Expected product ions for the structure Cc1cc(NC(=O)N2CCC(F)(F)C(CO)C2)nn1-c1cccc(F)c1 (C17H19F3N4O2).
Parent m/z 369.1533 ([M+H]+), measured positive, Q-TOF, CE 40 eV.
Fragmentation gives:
- intense (over 30%): 218.0731
- moderate (5 to 30%): 114.0719 [C6H9FN+] 152.0887 [C6H12F2NO+]
- faint (up to 5%): 134.0780 [C6H10F2N+] 148.0563 [C6H8F2NO+] 149.0522 [C5H7F2N2O+] 150.0719 192.0938
CCS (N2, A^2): 186.1
